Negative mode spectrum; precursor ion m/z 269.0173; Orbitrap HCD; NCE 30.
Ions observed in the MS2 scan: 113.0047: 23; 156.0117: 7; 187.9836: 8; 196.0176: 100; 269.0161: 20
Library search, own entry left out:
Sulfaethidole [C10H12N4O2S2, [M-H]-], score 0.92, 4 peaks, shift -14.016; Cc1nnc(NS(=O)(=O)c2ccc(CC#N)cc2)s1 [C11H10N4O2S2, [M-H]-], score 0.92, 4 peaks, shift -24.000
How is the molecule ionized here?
[M-H]-
Neutral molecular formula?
C9H10N4O2S2
Molecular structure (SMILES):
c1cc(N)ccc1S(=O)(=O)Nc1nnc(C)s1
What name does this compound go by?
sulfamethizole
